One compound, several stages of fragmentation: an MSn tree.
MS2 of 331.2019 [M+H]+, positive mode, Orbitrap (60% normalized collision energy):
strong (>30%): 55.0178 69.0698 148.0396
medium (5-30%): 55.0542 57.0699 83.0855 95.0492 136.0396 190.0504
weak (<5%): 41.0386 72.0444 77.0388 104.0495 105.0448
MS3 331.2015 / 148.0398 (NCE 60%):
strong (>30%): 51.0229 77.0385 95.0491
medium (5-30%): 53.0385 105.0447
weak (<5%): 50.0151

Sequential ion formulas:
C19H27N2O3+, minus C11H21NO gives C8H6NO2+
1. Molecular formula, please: C19H26N2O3
2. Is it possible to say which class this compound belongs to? Benzoxazolones
3. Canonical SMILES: CC1CC(NC(=O)CCn2c(=O)oc3ccccc32)CC(C)(C)C1
